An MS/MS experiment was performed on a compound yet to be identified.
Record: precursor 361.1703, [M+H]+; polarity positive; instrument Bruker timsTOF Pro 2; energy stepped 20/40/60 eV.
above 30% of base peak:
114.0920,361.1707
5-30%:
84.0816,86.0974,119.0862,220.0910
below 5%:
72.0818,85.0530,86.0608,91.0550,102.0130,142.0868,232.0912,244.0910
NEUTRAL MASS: 360.1620
PRECURSOR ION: C18H25N4O2S+
FRAGMENTS: 220.0910 C11H14N3S+; 142.0868 C7H12NO2+; 119.0862 C9H11+; 114.0920 C6H12NO+; 102.0130 C2H4N3S+; 86.0974 C5H12N+; 84.0816 C5H10N+
FORMULA: C18H24N4O2S
RDBE: 9
GROUPS: amide; tertiary amine; benzene ring; morpholine
SMILES: CCN1CCOC(C(=O)Nc2nnc(C(C)(C)c3ccccc3)s2)C1
